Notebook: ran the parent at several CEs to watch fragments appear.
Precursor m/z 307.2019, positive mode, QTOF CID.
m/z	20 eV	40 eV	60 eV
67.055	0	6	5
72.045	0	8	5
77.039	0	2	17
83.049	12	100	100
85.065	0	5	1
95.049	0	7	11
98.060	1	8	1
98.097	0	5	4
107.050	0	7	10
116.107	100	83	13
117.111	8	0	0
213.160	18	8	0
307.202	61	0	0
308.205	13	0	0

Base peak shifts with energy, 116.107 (C6H14NO+) first, then 83.049 (C5H7O+) at the top of the ramp.
Which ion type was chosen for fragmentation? [M+H]+
Which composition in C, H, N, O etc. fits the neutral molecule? C17H26N2O3
Suggested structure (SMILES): CN(CC1CCOC1)C(=O)NC(C)C(C)Oc1ccccc1
Can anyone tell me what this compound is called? 3-methyl-3-[(oxolan-3-yl)methyl]-1-(3-phenoxybutan-2-yl)urea
